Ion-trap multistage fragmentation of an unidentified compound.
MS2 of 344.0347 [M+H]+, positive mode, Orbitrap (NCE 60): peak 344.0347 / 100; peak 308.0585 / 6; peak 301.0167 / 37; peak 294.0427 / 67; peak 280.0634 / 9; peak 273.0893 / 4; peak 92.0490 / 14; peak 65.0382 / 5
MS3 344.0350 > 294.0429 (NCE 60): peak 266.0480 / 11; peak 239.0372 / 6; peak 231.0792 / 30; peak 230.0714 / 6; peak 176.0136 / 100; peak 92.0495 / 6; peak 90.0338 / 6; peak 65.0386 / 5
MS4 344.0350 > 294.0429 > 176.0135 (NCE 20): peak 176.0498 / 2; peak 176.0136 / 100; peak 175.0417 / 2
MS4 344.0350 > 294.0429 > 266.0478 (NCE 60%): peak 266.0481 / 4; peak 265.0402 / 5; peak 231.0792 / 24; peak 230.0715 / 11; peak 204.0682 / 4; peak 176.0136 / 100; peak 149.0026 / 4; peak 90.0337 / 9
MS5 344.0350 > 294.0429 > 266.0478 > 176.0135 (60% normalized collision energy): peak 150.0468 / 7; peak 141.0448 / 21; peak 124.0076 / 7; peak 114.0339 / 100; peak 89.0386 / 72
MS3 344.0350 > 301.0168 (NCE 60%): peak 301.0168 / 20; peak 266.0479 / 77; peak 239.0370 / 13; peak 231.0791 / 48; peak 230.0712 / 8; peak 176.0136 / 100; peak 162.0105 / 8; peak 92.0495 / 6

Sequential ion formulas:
C17H12Cl2N3O+ -(CH3Cl)-> C16H9ClN3O+ -(CO)-> C15H9ClN3+
formula	C17H11Cl2N3O
smiles	Cn1c(=O)c(-c2nc3ccccc3[nH]2)c(Cl)c2cc(Cl)ccc21
